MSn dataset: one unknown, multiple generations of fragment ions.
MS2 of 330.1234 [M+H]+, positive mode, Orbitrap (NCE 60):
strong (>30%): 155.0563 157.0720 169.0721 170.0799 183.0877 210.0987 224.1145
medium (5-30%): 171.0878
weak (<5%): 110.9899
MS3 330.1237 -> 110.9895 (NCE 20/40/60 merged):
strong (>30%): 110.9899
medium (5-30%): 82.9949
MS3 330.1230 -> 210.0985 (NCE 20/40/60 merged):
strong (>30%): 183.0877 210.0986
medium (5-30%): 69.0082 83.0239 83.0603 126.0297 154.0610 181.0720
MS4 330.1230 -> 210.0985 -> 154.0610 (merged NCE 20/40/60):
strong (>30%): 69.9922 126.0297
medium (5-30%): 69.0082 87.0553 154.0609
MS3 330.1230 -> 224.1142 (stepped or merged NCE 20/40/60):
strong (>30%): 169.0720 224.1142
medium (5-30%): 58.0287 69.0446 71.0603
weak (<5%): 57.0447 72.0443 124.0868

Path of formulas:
C12H20N5O4S+ -(C4H8O2S)-> C8H12N5O2+ -(C2H4N2)-> C6H8N3O2+
C12H20N5O4S+ -(C3H6O2S)-> C9H14N5O2+
FORMULA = C12H19N5O4S
SMILES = COc1nc(OC)nc(N2CCN(S(=O)(=O)C3CC3)CC2)n1
